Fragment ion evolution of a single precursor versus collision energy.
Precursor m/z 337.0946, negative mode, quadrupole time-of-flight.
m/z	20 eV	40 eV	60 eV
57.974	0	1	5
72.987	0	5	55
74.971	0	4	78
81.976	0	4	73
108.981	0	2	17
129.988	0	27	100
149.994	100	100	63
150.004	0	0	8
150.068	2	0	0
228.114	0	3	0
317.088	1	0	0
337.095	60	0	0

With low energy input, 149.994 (C3H2F2N3S-) is the prominent product ion; with high energy input, 129.988 (C3HFN3S-) is.
Anyone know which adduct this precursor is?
[M-H]-
Write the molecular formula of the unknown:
C15H16F2N4OS
2D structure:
O=C(NCC1CCCc2ccccc21)Nc1nnc(C(F)F)s1
